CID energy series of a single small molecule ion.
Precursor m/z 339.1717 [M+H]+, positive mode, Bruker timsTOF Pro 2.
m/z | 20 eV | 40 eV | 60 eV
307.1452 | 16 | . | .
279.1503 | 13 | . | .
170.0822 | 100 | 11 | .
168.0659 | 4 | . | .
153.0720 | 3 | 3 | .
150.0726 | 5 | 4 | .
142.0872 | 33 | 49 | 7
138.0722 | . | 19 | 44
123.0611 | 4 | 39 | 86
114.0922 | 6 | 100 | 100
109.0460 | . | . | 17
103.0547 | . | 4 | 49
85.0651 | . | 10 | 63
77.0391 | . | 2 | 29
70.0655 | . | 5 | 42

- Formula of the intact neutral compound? C17H23FN2O4
- Putative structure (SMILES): COCc1cc(CNC(=O)CN2CCCCC(O)C2=O)ccc1F
- Proposed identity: N-{[4-fluoro-3-(methoxymethyl)phenyl]methyl}-2-(3-hydroxy-2-oxoazepan-1-yl)acetamide
